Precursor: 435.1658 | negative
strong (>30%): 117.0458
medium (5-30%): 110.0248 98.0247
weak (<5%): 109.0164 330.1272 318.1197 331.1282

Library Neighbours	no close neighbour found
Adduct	[M+HCOO]-
Formula	C22H22N4O3
Fragments	117.0458 C7H5N2-; 110.0248 C5H4NO2-; 98.0247 C4H4NO2-
Groups	amide; imide; benzene ring; imidazole
Smiles	O=C(CC1CCC(=O)NC1=O)NCc1cccc(Cn2cnc3ccccc32)c1
Instrument	Bruker timsTOF Pro 2
Collision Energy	60 eV
Ccs	204.0
